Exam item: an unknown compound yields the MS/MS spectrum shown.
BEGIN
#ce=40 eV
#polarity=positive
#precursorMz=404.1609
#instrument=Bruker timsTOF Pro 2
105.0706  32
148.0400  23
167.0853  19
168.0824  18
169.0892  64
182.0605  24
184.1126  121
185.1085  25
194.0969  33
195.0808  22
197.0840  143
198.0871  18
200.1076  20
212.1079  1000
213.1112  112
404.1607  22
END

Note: [M+H]+ assumed; M = 404.1609 - 1.0073 = 403.1536 Da.
Mass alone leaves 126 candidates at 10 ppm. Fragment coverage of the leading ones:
C16H21N9O2S -0.7 ppm, 100%
C23H21N3O4 +1.0 ppm, 98%
C13H19F2N9O4 +2.0 ppm, 100%
Candidate C23H21N3O4 preferred (+1.0 ppm, RDBE 15); candidates such as C16H21N9O2S achieve the same coverage only with more heteroatom kinds.
The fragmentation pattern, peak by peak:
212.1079 C14H14NO+, loss of C9H8N2O3
197.0840 C13H11NO+, loss of C10H11N2O3
194.0969 C14H12N+, loss of C9H10N2O4
184.1126 C13H14N+, loss of C10H8N2O4
169.0892 C12H11N+, loss of C11H11N2O4
Fragment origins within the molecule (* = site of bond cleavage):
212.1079 *Cc1ccc(Oc2cc(C)ccc2C)nc1
197.0840 *c1ccc(Oc2cc(C)ccc2C)nc1
The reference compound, Cc1ccc(C)c(Oc2ccc(CNC(=O)Cn3c(=O)oc4ccccc43)cn2)c1, has the formula C23H21N3O4.
